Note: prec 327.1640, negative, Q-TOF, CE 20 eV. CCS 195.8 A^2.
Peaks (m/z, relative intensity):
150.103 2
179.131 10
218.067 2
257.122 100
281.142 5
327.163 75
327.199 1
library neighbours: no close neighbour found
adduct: [M-H]-
candidate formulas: C15H22F2N4O2 (+0.6 ppm), C16H31Cl2FO (-7.1 ppm), C12H26F2N4O2S (-9.7 ppm); 38 CHNOPSFCl formulas within 10 ppm
formula: C15H22F2N4O2
groups: amide, alcohol, piperidine
smiles: FC(F)(C(=O)N1CCC(c2n[nH]c(CC)n2)CC1)C1(O)CCC1
